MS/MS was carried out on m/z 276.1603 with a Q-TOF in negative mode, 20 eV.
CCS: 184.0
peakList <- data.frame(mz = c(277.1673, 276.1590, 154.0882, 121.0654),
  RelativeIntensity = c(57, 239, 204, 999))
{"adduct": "[M-H]-", "formula": "C16H23NO3", "fragments": "154.0882 C8H12NO2-; 121.0654 C8H9O-", "smiles": "C1CN(CCC(=O)O)CCC1Oc1cc(C)ccc1C", "name": "3-[4-(2,5-dimethylphenoxy)piperidin-1-yl]propanoic acid"}
